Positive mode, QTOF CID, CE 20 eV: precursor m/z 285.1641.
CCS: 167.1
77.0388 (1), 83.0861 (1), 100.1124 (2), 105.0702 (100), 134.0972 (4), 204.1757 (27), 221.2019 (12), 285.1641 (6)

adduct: [M+H]+
candidate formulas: C7H24N8S2 (+1.0 ppm), C14H24N2O2S (+3.4 ppm), C9H25ClN6S (+6.4 ppm); 19 CHNOPSFCl formulas within 10 ppm
formula: C14H24N2O2S
fragments: 105.0702 C8H9+
groups: primary amine, sulfonamide, benzene ring
smiles: Cc1ccccc1CS(=O)(=O)NC(CN)CC(C)C
